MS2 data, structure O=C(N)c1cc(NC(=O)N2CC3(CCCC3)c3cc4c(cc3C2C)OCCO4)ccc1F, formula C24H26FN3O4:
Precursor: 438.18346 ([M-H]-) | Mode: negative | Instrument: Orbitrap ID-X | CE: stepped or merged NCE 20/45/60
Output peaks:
438.18383: 999
41.99809: 400
153.04649: 380
179.02570: 281
159.01947: 230
136.01991: 182
215.09449: 103
216.10242: 96
